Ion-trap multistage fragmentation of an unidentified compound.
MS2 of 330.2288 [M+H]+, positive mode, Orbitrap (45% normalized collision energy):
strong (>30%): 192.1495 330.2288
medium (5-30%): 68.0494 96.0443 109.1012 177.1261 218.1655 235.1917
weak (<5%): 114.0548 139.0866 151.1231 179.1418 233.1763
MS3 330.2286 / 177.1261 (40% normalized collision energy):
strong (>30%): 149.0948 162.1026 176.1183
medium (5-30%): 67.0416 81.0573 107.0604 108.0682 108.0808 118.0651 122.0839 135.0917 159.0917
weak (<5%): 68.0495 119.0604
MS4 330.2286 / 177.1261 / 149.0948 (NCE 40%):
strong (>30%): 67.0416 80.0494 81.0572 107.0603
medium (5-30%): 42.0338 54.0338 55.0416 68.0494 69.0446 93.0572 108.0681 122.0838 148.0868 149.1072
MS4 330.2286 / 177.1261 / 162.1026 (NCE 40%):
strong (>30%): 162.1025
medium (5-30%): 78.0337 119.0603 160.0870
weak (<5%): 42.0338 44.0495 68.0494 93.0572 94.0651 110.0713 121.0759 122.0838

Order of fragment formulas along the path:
C18H28N5O+, minus C8H13N2O gives C10H15N3+, minus C2H4 gives C8H11N3+
C18H28N5O+, minus C8H13N2O gives C10H15N3+, minus CH3 gives C9H12N3+
- Neutral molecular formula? C18H27N5O
- SMILES: C(C)(C)(C)c1cc(N2CCN(Cc3coc(C)n3)CC2)nc(C)n1
- Compound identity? 4-tert-butyl-2-methyl-6-{4-[(2-methyl-1,3-oxazol-4-yl)methyl]piperazin-1-yl}pyrimidine
